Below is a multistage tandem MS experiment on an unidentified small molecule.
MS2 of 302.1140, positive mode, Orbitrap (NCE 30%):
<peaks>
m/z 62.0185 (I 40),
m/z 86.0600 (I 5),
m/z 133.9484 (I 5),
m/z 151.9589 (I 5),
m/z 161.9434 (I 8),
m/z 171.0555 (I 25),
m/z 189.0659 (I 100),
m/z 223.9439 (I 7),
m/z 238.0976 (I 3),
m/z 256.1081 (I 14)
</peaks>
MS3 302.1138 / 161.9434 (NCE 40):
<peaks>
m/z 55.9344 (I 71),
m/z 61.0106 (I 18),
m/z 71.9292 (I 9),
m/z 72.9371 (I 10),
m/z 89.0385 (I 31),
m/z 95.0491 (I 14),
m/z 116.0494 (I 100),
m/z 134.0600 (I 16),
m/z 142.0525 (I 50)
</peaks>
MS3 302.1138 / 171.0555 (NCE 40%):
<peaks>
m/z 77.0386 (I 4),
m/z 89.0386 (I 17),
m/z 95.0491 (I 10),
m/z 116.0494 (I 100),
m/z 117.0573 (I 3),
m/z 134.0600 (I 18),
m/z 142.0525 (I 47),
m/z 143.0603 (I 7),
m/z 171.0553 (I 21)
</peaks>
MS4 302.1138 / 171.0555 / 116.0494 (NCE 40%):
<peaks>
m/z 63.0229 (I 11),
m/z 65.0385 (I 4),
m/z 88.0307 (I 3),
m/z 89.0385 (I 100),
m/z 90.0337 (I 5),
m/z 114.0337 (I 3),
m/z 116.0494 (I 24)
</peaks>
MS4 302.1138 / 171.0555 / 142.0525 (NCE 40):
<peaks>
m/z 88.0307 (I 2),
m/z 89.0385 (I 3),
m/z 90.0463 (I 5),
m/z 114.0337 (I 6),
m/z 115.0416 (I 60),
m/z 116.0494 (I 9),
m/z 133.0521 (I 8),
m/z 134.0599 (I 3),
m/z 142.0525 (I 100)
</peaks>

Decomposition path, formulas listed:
C15H16N3O4+, minus C5H9NO3 gives C10H7N2O+, minus C2HNO gives C8H6N+
C15H16N3O4+, minus C5H9NO3 gives C10H7N2O+, minus CHO gives C9H6N2+
{"adduct": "[M+H]+", "formula": "C15H15N3O4", "smiles": "O=C(NC1(C(=O)O)CCOC1)c1ccn(-c2ccccc2)n1"}
